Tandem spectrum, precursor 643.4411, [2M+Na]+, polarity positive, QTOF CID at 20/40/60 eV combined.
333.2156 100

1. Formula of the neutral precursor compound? C17H30N2O3
2. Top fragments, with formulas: 333.2156 C17H30N2NaO3+
3. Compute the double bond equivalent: 4
